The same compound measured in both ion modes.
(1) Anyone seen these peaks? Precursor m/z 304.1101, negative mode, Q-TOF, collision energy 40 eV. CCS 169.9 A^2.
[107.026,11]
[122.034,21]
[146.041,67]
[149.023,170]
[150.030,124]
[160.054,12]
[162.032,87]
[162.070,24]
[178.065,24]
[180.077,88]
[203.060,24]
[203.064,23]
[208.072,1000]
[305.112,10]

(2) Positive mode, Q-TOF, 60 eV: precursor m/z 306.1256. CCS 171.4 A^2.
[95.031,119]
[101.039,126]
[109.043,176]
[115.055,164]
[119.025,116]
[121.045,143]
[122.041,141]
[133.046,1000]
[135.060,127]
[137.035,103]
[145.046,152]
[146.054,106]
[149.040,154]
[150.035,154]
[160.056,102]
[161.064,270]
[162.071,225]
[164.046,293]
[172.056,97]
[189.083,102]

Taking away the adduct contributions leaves 305.1174 from 304.1101 as [M-H]-, 305.1183 from 306.1256 as [M+H]+.
{"formula": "C15H16FN3O3", "fragments": "from the [M-H]- precursor, 208.072 C9H10N3O3-, 180.077 C8H10N3O2-, 150.030 C6H4N3O2-, 146.041 C9H5FN-", "smiles": "O=C1NC2=C(C(=O)N(CCCO)C2)C(c2ccc(F)cc2)N1"}
